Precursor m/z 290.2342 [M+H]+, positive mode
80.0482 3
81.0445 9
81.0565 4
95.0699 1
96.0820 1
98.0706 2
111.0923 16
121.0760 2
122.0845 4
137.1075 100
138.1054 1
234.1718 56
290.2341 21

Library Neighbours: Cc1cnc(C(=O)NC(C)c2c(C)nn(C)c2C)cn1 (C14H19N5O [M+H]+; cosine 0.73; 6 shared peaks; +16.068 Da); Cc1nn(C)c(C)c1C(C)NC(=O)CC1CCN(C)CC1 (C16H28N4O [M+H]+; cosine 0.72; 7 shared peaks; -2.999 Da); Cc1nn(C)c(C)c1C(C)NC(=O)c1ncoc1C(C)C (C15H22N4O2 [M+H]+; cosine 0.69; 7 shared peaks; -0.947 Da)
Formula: C16H27N5
Precursor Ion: C16H28N5+
Rdbe: 6
Groups: secondary amine; pyrazole
Smiles: Cc1nn(C)c(C)c1C(C)NCc1cnn(C(C)(C)C)c1
Instrument: Bruker timsTOF Pro 2
Collision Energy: 20/40/60 eV combined
Ccs: 169.8
